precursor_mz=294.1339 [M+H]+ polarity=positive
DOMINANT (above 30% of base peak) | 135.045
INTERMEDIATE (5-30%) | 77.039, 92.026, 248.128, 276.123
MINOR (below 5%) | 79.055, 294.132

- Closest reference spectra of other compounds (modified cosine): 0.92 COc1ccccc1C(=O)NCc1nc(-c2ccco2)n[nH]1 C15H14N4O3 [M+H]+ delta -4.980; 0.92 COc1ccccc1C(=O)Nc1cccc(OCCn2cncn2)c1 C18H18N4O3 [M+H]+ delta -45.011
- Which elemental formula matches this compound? C15H19NO5
- Precursor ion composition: C15H20NO5+
- Contained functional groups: carboxylic acid; amide; methoxy; benzene ring
- Predicted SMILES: COc1ccccc1C(=O)NCC1(C(=O)O)CCOCC1
- Which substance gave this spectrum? 4-{[(2-methoxyphenyl)formamido]methyl}oxane-4-carboxylic acid
- Which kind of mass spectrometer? Bruker timsTOF Pro 2
- Energy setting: 20/40/60 eV combined
- Collision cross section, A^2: 165.2
